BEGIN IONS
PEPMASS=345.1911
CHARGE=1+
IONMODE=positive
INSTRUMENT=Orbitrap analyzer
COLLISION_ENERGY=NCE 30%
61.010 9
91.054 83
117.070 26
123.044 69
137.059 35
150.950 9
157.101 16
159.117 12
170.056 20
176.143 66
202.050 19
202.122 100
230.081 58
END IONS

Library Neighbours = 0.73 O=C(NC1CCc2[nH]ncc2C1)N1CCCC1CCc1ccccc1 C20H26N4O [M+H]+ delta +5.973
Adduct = [M+H]+
Neutral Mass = 344.1848
Candidate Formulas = C14H28F3N2O2P (-0.7 ppm), C10H28N6O5S (-1.1 ppm), C18H24N4O3 (-3.0 ppm); 24 CHNOPSFCl formulas within 5 ppm
Formula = C18H24N4O3
Fragments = 202.122 C13H16NO+; 176.143 C12H18N+; 170.056 C6H8N3O3+; 117.070 C9H9+; 91.054 C7H7+
Groups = imide; urea; benzene ring; piperidine
Smiles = O=C(NCCN1C(=O)CNC1=O)N1CCC(Cc2ccccc2)CC1
Name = 4-benzyl-N-[2-(2,5-dioxoimidazolidin-1-yl)ethyl]piperidine-1-carboxamide
